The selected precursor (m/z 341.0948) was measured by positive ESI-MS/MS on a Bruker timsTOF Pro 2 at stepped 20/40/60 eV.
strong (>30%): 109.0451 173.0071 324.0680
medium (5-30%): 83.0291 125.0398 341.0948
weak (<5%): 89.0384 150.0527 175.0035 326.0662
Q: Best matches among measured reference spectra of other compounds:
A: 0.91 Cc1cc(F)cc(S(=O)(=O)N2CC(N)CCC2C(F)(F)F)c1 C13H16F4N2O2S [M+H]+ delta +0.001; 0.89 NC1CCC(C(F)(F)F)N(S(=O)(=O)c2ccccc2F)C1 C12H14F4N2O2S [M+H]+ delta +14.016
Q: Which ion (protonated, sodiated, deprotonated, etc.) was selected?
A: [M+H]+
Q: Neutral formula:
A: C13H16F4N2O2S
Q: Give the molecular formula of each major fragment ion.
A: 324.0680 C13H14F4NO2S+, 173.0071 C7H6FO2S+, 109.0451 C7H6F+
Q: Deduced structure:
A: Cc1cccc(S(=O)(=O)N2CC(N)CCC2C(F)(F)F)c1F
